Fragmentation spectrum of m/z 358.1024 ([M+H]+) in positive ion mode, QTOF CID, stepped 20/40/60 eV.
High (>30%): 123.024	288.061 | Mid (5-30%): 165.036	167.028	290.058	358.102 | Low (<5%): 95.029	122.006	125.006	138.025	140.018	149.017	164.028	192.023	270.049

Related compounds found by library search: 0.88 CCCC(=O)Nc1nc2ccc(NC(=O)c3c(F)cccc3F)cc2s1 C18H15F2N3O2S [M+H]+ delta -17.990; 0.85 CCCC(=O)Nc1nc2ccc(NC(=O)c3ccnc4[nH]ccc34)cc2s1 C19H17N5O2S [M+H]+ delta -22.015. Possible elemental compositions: C11H21F5NO2PS (+0.1 ppm), C18H16FN3O2S (+1.1 ppm), C23H13F2NO (-3.9 ppm), C11H17F2N3O8 (-9.1 ppm); 102 CHNOPSFCl formulas within 10 ppm. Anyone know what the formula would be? C18H16FN3O2S. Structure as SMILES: CCCC(=O)Nc1nc2ccc(NC(=O)c3ccccc3F)cc2s1.
